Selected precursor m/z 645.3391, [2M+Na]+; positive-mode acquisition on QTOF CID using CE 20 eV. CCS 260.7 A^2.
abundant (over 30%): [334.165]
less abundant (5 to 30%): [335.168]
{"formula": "C17H21N5O", "fragments": "334.165 C17H21N5NaO+"}
